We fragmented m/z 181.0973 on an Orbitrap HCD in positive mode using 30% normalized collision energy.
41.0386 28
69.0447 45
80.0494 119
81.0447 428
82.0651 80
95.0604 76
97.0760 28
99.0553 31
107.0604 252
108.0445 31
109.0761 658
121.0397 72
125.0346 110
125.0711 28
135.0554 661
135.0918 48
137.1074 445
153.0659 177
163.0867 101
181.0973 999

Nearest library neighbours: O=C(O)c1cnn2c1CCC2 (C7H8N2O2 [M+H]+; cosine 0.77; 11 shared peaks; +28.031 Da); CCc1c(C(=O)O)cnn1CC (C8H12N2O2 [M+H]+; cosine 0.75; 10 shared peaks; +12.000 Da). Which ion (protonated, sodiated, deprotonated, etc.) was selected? [M+H]+. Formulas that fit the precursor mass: C9H12N2O2 (+0.8 ppm). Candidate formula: C9H12N2O2. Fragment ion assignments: 137.1074 C8H13N2+, 135.0554 C7H7N2O+, 109.0761 C6H9N2+, 107.0604 C6H7N2+, 81.0447 C4H5N2+. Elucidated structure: CCn1ncc(C(=O)O)c1C1CC1.
